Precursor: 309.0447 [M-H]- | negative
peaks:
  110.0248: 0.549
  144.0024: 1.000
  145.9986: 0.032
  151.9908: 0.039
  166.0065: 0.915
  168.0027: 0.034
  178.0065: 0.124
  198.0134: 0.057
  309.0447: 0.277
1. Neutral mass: 310.0520
2. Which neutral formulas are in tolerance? C14H12ClFN2O3 (-0.2 ppm), C10H5F3N8O (-6.0 ppm), C13H15N2O3PS (-6.8 ppm), C8H14ClF3N2O5 (-7.6 ppm); 83 CHNOPSFCl formulas within 10 ppm
3. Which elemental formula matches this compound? C14H12ClFN2O3
4. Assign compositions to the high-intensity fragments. 166.0065 C8H5ClNO-; 144.0024 C6H4ClFN-; 110.0248 C5H4NO2-
5. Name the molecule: N-(4-chloro-2-fluorophenyl)-3-[(furan-2-yl)formamido]propanamide
6. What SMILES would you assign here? c1ccoc1C(=O)NCCC(=O)Nc1ccc(Cl)cc1F
7. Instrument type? Bruker timsTOF Pro 2
8. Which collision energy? 20/40/60 eV combined
9. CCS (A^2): 168.3
